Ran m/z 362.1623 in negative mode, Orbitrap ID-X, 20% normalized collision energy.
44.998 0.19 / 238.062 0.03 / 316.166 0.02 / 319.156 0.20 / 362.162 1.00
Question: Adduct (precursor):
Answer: [M-H]-
Question: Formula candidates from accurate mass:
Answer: C20H21N5O2 (+0.1 ppm), C13H26F4N3O2P (-0.8 ppm), C14H28F3NO4S (+1.3 ppm); 27 CHNOPSFCl formulas within 5 ppm
Question: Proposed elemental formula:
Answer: C20H21N5O2
Question: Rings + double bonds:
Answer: 13
Question: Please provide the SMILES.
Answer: c1cc(NC(=O)c2cc(C(C)(C)C)[nH]n2)cc(C(=O)Nc2ccncc2)c1
